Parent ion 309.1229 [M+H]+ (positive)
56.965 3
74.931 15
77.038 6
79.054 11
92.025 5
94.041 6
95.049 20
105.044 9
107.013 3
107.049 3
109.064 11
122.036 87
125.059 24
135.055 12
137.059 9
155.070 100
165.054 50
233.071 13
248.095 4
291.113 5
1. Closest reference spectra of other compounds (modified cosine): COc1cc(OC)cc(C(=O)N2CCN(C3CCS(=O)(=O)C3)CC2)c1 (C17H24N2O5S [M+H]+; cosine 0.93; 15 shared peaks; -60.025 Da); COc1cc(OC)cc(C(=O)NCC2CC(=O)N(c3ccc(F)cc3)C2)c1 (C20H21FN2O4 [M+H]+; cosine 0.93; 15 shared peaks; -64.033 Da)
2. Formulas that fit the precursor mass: C15H20ClF3O (+0.5 ppm), C10H17F5N2O3 (-1.0 ppm), C18H16N2O3 (-1.5 ppm), C10H18ClFN6O2 (-2.5 ppm); 22 CHNOPSFCl formulas within 5 ppm
3. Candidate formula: C18H16N2O3
4. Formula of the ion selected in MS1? C18H17N2O3+
5. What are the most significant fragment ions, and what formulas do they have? 165.054 C9H9O3+, 125.059 C7H9O2+, 122.036 C7H6O2+
6. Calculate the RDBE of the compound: 12
7. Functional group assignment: amide; methoxy; benzene ring; pyridine
8. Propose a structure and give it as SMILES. c1(OC)cc(OC)cc(C(=O)Nc2cccc3cccnc23)c1
9. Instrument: Orbitrap ID-X
10. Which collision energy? NCE 60
